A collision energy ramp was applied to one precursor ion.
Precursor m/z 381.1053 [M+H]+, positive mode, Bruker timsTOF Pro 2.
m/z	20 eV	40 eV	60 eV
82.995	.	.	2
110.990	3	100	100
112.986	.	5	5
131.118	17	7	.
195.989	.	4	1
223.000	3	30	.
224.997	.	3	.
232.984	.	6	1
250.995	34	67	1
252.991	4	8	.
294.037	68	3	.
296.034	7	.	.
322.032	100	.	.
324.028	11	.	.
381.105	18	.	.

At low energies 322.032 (C13H12N3O3S2+) dominates the spectrum; 110.990 (C5H3OS+) does so at high energies.
Question: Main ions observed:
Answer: 322.032 C13H12N3O3S2+; 294.037 C12H12N3O2S2+; 250.995 C10H7N2O2S2+; 223.000 C9H7N2OS2+; 131.118 C6H15N2O+; 110.990 C5H3OS+
Question: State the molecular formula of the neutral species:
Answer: C16H20N4O3S2
Question: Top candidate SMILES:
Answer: CCCNC(=O)CN(C)C(=O)Cc1csc(NC(=O)c2cccs2)n1
